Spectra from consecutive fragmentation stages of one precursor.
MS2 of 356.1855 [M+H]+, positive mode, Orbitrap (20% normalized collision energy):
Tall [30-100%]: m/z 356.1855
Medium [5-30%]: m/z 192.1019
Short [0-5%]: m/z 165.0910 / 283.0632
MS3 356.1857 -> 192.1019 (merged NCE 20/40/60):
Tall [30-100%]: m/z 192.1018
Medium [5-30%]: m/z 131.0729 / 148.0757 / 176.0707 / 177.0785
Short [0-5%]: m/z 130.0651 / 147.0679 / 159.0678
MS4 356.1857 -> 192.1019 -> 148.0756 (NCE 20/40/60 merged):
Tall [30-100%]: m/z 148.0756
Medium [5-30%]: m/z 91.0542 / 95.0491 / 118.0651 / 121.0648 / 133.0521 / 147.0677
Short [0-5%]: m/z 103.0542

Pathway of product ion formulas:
C21H26NO4+ -(C10H12O2)-> C11H14NO2+ -(C2H4O)-> C9H10NO+
FORMULA	C21H25NO4
CLASS	Alkaloids and derivatives / Protoberberine alkaloids and derivatives
NAME	Rotundine
SMILES	c12cc(OC)c(OC)cc1C1Cc3ccc(OC)c(OC)c3CN1CC2
MAIN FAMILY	Papaveraceae
